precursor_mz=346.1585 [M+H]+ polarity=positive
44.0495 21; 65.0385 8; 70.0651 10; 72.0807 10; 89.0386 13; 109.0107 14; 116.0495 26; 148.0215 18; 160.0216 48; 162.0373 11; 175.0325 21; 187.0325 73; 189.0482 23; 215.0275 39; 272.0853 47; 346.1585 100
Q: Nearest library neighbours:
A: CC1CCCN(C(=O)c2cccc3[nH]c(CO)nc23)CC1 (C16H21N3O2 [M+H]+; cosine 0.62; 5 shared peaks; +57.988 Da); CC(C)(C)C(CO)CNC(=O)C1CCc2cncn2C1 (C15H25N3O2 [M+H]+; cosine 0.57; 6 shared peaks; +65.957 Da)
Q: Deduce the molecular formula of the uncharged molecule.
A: C18H23N3O2S
Q: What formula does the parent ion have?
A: C18H24N3O2S+
Q: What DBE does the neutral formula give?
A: 9
Q: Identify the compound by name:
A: (Chimeric precursor selection)
Q: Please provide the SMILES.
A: c12ccccc1sc(C1=C(N)N(CCCOCCCC)CC1=O)n2
Q: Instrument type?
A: Orbitrap ID-X, MSn scans merged into one pseudo-MS2
Q: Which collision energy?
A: merged NCE 20/40/45/60
